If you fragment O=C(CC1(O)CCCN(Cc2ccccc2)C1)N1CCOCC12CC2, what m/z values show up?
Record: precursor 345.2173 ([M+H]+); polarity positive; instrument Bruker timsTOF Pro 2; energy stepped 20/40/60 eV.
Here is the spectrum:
strong (>30%): 91.054 186.128 345.218
medium (5-30%): 96.081 214.123 327.207
weak (<5%): 188.143 220.134
